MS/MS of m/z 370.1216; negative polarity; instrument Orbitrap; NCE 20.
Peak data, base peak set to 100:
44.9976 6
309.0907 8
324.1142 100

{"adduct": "[M+HCOO]-", "formula": "C18H16FN3O2", "class": "Benzenoids > Phenol ethers > Anisoles", "smiles": "COc1cc2c(cc1OC)-c1[nH]nc(Nc3cccc(F)c3)c1C2"}
